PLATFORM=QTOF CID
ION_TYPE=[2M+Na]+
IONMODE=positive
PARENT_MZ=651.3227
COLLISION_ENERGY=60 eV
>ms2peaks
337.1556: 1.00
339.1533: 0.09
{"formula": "C15H26N2O3S", "precursor_ion": "C30H52N4NaO6S2+", "fragments": "337.1556 C15H26N2NaO3S+"}
